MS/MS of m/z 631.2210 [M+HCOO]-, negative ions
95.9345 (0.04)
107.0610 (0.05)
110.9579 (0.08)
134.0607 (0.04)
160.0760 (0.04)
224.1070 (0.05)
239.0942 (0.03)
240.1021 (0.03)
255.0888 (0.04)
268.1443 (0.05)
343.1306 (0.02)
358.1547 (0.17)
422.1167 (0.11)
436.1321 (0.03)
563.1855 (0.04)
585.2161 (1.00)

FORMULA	C32H34N4O5S
FRAGMENTS	585.2161 C32H33N4O5S-; 422.1167 C22H20N3O4S-; 268.1443 C16H18N3O-; 134.0607 C8H8NO-; 107.0610 C6H7N2-
GROUPS	amide; methoxy; aniline nitrogen; sulfonamide; benzene ring
SMILES	COc1ccc(-c2cccc(C(=O)N(C)C)c2)cc1S(=O)(=O)Nc1cccc(NCCNC(=O)c2cccc(C)c2)c1
NAME	Orexin 2 Receptor Agonist
INSTRUMENT	Orbitrap ID-X, MSn scans merged into one pseudo-MS2
COLLISION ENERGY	NCE 15/20/40/60 merged
